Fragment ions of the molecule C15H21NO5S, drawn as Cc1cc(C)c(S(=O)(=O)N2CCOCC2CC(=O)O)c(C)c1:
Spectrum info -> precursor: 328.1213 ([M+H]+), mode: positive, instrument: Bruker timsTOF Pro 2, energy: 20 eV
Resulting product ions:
LARGE [above 30% of base peak]: 268.1007 / 119.0860
MEDIUM [5-30%]: 183.0477 / 86.0607
SMALL [below 5%]: 167.0530 / 147.0912
